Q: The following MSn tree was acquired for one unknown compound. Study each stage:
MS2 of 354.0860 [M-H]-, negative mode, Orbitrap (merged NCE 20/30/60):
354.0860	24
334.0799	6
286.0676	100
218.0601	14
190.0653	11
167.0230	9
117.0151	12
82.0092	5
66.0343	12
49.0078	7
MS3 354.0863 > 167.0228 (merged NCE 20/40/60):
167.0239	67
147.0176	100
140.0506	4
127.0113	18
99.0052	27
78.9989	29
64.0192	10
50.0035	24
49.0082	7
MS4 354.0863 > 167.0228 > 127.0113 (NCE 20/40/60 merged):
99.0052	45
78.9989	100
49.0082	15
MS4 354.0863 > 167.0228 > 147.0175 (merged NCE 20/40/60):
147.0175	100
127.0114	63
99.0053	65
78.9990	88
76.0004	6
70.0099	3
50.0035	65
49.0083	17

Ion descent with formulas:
C16H12F4N3O2- -(C11H9NO2)-> C5H3F4N2- -(F2H2)-> C5HF2N2-
C16H12F4N3O2- -(C11H9NO2)-> C5H3F4N2- -(FH)-> C5H2F3N2-
From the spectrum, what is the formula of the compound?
C16H13F4N3O2
Name:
3,5-bis(difluoromethyl)-1-[2-(1H-pyrrol-1-yl)benzoyl]-4,5-dihydro-1H-pyrazol-5-ol
Proposed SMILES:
N1=C(C(F)F)CC(O)(C(F)F)N1C(=O)c1ccccc1-n1cccc1
